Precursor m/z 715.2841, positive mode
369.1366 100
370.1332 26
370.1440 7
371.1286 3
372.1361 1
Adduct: [2M+Na]+
Neutral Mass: 346.1463
Formula: C17H22N4O2S
Instrument: Bruker timsTOF Pro 2
Collision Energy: 20 eV
Ccs: 256.0
